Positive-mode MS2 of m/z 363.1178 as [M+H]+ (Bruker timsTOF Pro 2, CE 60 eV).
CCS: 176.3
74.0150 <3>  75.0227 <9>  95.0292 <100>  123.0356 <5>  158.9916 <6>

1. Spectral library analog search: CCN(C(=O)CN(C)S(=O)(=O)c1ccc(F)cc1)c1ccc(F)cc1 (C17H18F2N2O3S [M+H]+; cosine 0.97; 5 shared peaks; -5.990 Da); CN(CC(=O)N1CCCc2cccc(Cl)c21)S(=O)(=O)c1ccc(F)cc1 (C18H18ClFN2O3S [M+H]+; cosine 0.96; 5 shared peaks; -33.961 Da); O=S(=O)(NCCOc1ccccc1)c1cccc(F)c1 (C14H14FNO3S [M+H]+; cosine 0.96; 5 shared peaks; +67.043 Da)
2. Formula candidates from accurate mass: C18H19FN2O3S (+1.3 ppm), C13H15ClN10O (-3.8 ppm), C15H23O8P (-7.0 ppm), C14H23Cl2F3N2O (-9.5 ppm); 120 CHNOPSFCl formulas within 10 ppm
3. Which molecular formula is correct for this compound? C18H19FN2O3S
4. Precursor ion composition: C18H20FN2O3S+
5. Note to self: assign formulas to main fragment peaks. 158.9916 C6H4FO2S+, 95.0292 C6H4F+, 75.0227 C6H3+, 74.0150 C6H2+
6. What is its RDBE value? 10
7. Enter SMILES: CN(C(=O)C1CCCN1S(=O)(=O)c1ccc(F)cc1)c1ccccc1
